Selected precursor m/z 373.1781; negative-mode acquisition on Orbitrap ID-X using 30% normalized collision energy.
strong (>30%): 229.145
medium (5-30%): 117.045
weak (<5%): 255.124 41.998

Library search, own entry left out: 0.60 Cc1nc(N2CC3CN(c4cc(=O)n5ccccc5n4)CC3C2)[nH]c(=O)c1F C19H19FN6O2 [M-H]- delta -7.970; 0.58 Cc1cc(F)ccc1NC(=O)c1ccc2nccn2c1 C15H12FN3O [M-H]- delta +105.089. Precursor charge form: [M-H]-. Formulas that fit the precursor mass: C21H22N6O (-0.4 ppm), C21H30N2S2 (+0.9 ppm), C15H32FO7P (-4.3 ppm); 39 CHNOPSFCl formulas within 5 ppm. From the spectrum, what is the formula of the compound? C21H22N6O. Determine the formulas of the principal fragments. 255.124 C14H15N4O-; 229.145 C13H17N4-; 117.045 C7H5N2-. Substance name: Glasdegib. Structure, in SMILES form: CN1CCC(NC(=O)Nc2ccc(C#N)cc2)CC1c1nc2ccccc2[nH]1.
